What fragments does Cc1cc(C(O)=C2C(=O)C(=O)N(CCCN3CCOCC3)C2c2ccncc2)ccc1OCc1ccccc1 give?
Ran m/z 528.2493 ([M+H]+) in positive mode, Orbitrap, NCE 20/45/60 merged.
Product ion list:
Abundant (over 30%) | 91.0543 / 119.0606 / 147.0919 / 243.0771
Less abundant (5 to 30%) | 100.0758 / 126.0914 / 187.0506 / 215.0822 / 225.0917 / 261.0876 / 528.2491
Low abundance (up to 5%) | 84.0445 / 128.1071 / 130.0290 / 144.0811 / 330.1459
